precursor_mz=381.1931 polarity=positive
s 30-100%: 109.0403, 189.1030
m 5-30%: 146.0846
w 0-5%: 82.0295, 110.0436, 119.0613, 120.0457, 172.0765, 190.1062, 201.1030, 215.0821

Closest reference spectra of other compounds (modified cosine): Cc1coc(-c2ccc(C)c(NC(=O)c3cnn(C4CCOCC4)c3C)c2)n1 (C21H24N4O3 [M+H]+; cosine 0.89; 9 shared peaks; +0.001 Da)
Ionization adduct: [M+H]+
Computed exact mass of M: 380.1848
What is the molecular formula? C21H24N4O3
Identify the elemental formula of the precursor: C21H25N4O3+
For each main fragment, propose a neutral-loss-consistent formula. 189.1030 C11H13N2O+; 146.0846 C9H10N2+; 109.0403 C5H5N2O+
Best-matching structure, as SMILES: Cc1nc(-c2cccc(NC(=O)c3cnn(C4CCOCC4)c3C)c2)oc1C
Name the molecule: N-[3-(4,5-dimethyl-1,3-oxazol-2-yl)phenyl]-5-methyl-1-(oxan-4-yl)-1H-pyrazole-4-carboxamide
MS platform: Bruker timsTOF Pro 2
Collision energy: 60 eV
Collision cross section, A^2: 208.1
